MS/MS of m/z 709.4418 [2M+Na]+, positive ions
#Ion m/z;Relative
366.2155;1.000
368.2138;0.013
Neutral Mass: 343.2260
Formula: C20H29N3O2
Fragments: 366.2155 C20H29N3NaO2+
Instrument: Bruker timsTOF Pro 2
Collision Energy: 40 eV
Ccs: 281.8
